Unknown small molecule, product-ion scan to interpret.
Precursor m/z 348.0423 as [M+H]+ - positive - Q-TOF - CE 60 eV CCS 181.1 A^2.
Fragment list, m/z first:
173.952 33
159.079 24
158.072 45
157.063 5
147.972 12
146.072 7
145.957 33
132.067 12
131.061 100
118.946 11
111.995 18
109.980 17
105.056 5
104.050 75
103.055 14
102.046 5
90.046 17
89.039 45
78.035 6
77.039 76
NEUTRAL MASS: 347.0341
PRECURSOR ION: C15H12Cl2N5O+
FRAGMENTS: 173.952 C6H2Cl2NO+, 158.072 C9H8N3+, 145.957 C5H2Cl2N+, 111.995 C5H3ClN+, 109.980 C5HClN+, 104.050 C7H6N+, 89.039 C7H5+, 77.039 C6H5+
DIAGNOSTIC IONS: 77.039 = phenyl
FORMULA: C15H11Cl2N5O
RDBE: 12
GROUPS: amide, benzene ring, pyridine, aryl chloride
SMILES: n1cnn(-c2cccc(CNC(=O)c3c(Cl)cncc3Cl)c2)c1
NAME: 3,5-dichloro-N-{[3-(1H-1,2,4-triazol-1-yl)phenyl]methyl}pyridine-4-carboxamide
